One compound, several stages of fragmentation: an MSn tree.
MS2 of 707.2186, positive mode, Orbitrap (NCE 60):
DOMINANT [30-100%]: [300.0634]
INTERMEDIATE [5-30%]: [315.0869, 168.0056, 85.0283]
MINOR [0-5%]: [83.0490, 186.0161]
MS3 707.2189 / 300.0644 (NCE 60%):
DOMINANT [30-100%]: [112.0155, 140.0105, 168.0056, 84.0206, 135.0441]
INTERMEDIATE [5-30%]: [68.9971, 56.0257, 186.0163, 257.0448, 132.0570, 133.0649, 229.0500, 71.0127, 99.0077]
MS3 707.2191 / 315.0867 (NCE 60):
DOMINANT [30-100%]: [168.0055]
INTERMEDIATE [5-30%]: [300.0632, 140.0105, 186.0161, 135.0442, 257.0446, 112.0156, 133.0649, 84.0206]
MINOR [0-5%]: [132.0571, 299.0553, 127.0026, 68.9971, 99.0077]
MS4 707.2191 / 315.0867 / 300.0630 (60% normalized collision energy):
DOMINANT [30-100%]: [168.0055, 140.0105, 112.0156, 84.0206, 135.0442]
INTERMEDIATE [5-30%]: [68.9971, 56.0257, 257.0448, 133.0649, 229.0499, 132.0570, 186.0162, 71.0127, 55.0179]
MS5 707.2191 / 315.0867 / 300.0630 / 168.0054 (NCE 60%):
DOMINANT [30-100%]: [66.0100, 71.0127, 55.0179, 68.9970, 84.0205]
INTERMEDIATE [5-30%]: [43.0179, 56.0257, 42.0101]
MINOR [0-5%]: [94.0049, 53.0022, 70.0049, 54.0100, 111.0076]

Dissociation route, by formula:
C33H39O17+, minus C17H27O11 gives C16H12O6+
C33H39O17+, minus C16H24O11 gives C17H15O6+, minus CH3 gives C16H12O6+, minus C9H8O gives C7H4O5+
1. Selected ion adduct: [M+H]+
2. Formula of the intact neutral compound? C33H38O17
3. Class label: Flavonoid glycosides
4. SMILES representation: OC1C(O)C(COC2OC(C)C(O)C(OC(C)=O)C2OC(C)=O)OC(Oc2cc3oc(-c4ccc(OC)cc4)cc(=O)c3c(O)c2OC)C1O
5. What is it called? Isolinariinn C
